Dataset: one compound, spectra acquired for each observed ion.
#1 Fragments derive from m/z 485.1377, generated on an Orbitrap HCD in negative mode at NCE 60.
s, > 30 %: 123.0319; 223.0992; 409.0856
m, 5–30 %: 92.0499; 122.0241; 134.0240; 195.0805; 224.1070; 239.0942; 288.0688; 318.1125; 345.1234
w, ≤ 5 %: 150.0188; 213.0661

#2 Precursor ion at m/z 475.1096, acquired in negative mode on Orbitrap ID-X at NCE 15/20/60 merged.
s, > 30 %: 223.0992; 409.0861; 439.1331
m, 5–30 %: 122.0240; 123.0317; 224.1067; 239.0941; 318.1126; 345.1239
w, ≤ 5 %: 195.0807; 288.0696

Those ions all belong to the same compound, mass 440.1395 from 485.1377 as [M+HCOO]-; 440.1402 from 475.1096 as [M+Cl]-.
Formula	C23H24N2O5S
Fragments	from the [M+HCOO]- precursor, 409.0856 C21H17N2O5S-; 288.0688 C15H14NO3S-; 224.1070 C15H14NO-; 134.0240 C7H4NO2-; 92.0499 C6H6N-
Smiles	COc1ccc(OC)c(NS(=O)(=O)c2ccc(NC(=O)CCc3ccccc3)cc2)c1
